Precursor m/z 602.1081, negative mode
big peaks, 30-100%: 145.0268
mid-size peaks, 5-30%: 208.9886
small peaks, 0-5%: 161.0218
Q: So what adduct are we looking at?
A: [M-H]-
Q: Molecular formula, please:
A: C27H23F6NO6S
Q: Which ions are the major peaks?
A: 208.9886 C7H4F3O2S-, 161.0218 C7H4F3O-, 145.0268 C7H4F3-
Q: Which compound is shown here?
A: Cintirorgon
Q: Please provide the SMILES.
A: CC(C)(CC1CN(S(=O)(=O)c2cccc(C(F)(F)F)c2)c2cc(-c3cc(F)cc(OC(F)F)c3)ccc2O1)C(=O)O
Q: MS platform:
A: Orbitrap ID-X
Q: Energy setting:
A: NCE 60
